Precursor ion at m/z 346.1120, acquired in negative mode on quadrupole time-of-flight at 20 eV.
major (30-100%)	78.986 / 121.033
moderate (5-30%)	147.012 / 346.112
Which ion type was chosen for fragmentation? [M-H]-
Possible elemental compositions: C18H21NO4S (+0.4 ppm), C10H20ClF2N5O4 (+6.0 ppm), C22H13N5 (+6.3 ppm), C13H19ClFN5O3 (+9.3 ppm); 69 CHNOPSFCl formulas within 10 ppm
Molecular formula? C18H21NO4S
Which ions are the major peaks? 147.012 C5H7O3S-; 121.033 C4H9O2S-; 78.986 CH3O2S-
What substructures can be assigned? amide; sulfone; benzene ring
Structural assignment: c1ccc(C)cc1Oc1ccc(NC(=O)CS(=O)(=O)CCC)cc1
